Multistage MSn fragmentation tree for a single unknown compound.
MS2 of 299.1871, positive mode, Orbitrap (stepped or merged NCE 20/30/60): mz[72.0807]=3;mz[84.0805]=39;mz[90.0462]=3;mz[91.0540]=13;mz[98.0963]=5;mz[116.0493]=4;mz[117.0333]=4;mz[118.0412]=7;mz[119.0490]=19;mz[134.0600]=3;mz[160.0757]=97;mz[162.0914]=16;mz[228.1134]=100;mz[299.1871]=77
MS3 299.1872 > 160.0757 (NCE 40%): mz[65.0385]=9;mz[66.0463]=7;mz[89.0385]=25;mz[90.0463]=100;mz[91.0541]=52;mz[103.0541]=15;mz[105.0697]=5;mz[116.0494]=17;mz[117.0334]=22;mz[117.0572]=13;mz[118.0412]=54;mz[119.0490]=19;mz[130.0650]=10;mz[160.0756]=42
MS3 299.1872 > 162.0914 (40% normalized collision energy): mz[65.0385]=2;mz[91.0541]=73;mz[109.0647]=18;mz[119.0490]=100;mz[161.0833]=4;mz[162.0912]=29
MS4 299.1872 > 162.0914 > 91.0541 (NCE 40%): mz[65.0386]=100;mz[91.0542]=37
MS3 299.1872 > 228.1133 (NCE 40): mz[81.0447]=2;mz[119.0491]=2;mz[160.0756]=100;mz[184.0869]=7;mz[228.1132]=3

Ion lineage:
C17H23N4O+ -(C7H13N3)-> C10H10NO+
C17H23N4O+ -(C7H11N3)-> C10H12NO+ -(C3H5NO)-> C7H7+
C17H23N4O+ -(C4H9N)-> C13H14N3O+
Question: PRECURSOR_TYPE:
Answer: [M+H]+
Question: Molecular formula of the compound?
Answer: C17H22N4O
Question: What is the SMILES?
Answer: C1CCN(CCNC(=O)c2cccc(Cn3ccnc3)c2)C1
